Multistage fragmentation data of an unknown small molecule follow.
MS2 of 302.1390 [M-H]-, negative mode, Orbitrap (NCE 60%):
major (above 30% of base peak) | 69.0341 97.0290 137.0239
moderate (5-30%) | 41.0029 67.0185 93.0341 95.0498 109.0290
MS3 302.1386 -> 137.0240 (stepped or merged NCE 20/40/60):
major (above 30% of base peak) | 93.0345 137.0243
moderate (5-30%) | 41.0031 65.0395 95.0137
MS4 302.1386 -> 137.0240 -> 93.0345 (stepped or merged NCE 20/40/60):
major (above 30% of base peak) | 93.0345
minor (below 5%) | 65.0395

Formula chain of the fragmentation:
C17H20NO4- -(C10H15NO)-> C7H5O3- -(CO2)-> C6H5O-
{"formula": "C17H21NO4", "class": "Benzenoids > Benzene and substituted derivatives > Phenethylamines", "smiles": "CC(Cc1ccc(O)cc1)NCC(O)c1cc(O)cc(O)c1", "name": "fenoterol"}
